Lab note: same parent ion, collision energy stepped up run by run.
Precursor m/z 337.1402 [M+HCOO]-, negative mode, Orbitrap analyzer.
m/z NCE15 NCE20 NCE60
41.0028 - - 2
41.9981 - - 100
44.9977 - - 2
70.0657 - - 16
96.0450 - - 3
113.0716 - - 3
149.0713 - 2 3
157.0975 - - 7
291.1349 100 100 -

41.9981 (CNO-) becomes the base peak at high energy, while 291.1349 (C15H19N2O4-) holds that role at low energy.
1. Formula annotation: C15H20N2O4
2. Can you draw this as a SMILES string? CC1CC(NC(=O)NCc2cccc(C(=O)O)c2)C(C)O1
